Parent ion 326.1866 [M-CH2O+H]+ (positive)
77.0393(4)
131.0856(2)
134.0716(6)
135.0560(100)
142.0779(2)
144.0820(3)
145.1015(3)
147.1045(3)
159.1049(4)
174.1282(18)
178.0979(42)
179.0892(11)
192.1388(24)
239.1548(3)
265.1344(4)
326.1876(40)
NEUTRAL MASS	355.1896
CANDIDATE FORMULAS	C20H25N3O3 (+0.8 ppm), C16H29F3NO2P (+3.1 ppm), C11H30N7O2PS (-5.8 ppm), C15H23F2N7O (-9.4 ppm); 43 CHNOPSFCl formulas within 10 ppm
FORMULA	C20H25N3O3
DIAGNOSTIC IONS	77.0393 = phenyl
SMILES	CC(C)c1cc(C(=O)N2CCC(C(=O)O)(c3ccccc3)CC2)n(C)n1
INSTRUMENT	Bruker timsTOF Pro 2
COLLISION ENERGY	20/40/60 eV combined
CCS	178.2
